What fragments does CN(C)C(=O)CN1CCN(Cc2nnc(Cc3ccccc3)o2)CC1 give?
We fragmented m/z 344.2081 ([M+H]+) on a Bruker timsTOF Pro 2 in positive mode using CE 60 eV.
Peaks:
```text
82.066 [19] (C5H8N+)
83.062 [30] (C4H7N2+)
96.046 [5] (C5H6NO+)
96.069 [6] (C5H8N2+)
97.077 [29] (C5H9N2+)
98.085 [100] (C5H10N2+)
111.093 [94] (C6H11N2+)
127.088 [4] (C6H11N2O+)
```
Collision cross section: 189.5
